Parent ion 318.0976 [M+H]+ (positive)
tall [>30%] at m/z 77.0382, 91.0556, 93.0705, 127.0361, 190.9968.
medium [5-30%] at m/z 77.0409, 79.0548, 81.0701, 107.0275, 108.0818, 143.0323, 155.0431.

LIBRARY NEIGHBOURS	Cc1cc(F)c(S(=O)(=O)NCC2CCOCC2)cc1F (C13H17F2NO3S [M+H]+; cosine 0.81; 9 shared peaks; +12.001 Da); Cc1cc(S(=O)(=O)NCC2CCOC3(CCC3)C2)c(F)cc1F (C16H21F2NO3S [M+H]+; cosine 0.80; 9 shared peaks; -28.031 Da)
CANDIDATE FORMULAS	C14H17F2NO3S (+1.9 ppm), C9H12F5N5O2 (-2.5 ppm), C17H16FNO2S (+5.5 ppm); 56 CHNOPSFCl formulas within 10 ppm
FORMULA	C14H17F2NO3S
FRAGMENTS	127.0361 C7H5F2+; 81.0701 C6H9+; 79.0548 C6H7+; 77.0382 C6H5+
DIAGNOSTIC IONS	77.0382 = phenyl
GROUPS	sulfonamide; benzene ring; aryl fluoride
SMILES	Cc1cc(F)c(S(=O)(=O)NCC2CC3CCC2O3)cc1F
INSTRUMENT	Bruker timsTOF Pro 2
COLLISION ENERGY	40 eV
CCS	164.2
